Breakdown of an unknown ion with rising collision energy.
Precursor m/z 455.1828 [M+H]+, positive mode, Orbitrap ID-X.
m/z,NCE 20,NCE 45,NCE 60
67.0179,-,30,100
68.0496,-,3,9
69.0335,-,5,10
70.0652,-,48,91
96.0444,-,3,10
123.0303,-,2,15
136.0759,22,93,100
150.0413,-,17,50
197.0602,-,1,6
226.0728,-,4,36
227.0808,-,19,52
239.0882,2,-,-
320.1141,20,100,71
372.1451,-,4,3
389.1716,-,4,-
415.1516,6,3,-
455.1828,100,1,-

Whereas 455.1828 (C25H23N6O3+) is the most intense fragment under gentle conditions, 67.0179 (C4H3O+) prevails under harsh ones.
Fragment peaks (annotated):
320.1141 C17H14N5O2+; 226.0728 C11H8N5O+; 150.0413 C5H4N5O+; 136.0759 C8H10NO+; 70.0652 C4H8N+; 69.0335 C4H5O+; 67.0179 C4H3O+
Anyone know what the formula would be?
C25H22N6O3
What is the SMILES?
CC#CC(=O)N1CCC(n2c(=O)n(-c3ccc(Oc4ccccc4)cc3)c3c(N)ncnc32)C1
Proposed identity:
Tirabrutinib
